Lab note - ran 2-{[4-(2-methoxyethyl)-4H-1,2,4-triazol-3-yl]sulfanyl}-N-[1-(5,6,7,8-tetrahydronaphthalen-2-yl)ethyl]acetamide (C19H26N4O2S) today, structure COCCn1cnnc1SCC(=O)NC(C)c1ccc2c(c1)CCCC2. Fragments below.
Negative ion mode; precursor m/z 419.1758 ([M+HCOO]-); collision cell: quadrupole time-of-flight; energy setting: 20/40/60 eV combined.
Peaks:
(373.172 36), (342.144 16), (341.145 100), (341.137 15), (302.095 7), (273.116 6), (273.104 2), (273.099 3), (248.110 6), (158.036 15), (126.012 13), (67.031 24)
CCS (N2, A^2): 200.6
